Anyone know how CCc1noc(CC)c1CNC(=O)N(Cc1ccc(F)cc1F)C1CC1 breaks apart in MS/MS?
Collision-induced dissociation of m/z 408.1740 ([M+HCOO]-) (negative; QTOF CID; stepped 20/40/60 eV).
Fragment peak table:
tall (above 30% of base peak): 205.078
medium (5-30%): 134.040	149.028	150.036	257.067
short (below 5%): 163.031	177.085
CCS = 194.6
